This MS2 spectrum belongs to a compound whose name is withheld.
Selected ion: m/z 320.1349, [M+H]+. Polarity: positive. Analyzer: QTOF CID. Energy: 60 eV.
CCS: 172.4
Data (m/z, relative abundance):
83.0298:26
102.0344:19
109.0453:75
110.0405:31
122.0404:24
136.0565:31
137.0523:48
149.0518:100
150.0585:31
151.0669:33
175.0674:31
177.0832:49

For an [M+H]+ ion, the uncharged species has mass 320.1349 - 1.0073 = 319.1276 Da.
Mass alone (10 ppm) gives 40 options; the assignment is C15H18FN5S, error +2.9 ppm, RDBE 9.
Diagnostic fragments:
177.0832 C10H10FN2+, loss of C5H9N3S
175.0674 C10H8FN2+, loss of C5H11N3S
151.0669 C8H8FN2+, loss of C7H11N3S
149.0518 C8H6FN2+, loss of C7H13N3S
137.0523 C7H6FN2+, loss of C8H13N3S
109.0453 C7H6F+, loss of C8H13N5S; fluorobenzyl
Fragmentation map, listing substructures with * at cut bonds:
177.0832 *Cc1nc2c(F)cccc2n1CC
175.0674 *Cc1nc2c(F)cccc2n1CC
137.0523 *c1nc2c(F)cccc2n1*
Match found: C15H18FN5S / c1(SCc2nc3c(F)cccc3n2CC)nncn1C(C)C
